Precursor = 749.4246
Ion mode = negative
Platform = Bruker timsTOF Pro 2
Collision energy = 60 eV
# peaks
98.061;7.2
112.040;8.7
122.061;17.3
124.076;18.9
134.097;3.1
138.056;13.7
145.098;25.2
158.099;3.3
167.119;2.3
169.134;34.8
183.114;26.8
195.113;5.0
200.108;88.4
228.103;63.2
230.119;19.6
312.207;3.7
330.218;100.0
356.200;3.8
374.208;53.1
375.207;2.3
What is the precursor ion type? [2M-H]-
From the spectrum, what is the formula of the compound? C20H29N3O4
Key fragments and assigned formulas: 330.218 C19H28N3O2-, 228.103 C14H14NO2-, 200.108 C13H14NO-
Substructure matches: carboxylic acid, amide, lactam, tertiary amine, benzene ring
SMILES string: C(=O)(O)CN(CCN(C)C)C(=O)C1CC(=O)N(c2c(C)cc(C)cc2C)C1
